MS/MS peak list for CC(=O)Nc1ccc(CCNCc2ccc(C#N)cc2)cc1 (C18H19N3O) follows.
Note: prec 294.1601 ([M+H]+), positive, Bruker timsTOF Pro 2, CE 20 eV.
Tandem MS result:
162.092:100 120.081:47 294.161:10 235.124:5 121.066:5 277.134:4 252.149:2
